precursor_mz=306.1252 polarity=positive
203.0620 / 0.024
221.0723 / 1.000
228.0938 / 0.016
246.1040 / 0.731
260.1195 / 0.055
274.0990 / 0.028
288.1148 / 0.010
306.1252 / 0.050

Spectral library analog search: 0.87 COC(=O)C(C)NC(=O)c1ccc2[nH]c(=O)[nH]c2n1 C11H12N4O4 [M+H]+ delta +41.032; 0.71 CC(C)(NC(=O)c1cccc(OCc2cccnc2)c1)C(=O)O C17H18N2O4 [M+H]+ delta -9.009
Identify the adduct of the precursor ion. [M+H]+
Which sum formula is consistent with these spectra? C15H16FN3O3
Observed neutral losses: CH2O2 (formic acid (or H2O + CO)) to 260.1195
Annotated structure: COC(=O)C(C)NC(=O)c1cc(C)n(-c2cccc(F)c2)n1
Instrument: Orbitrap ID-X
Which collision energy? NCE 20
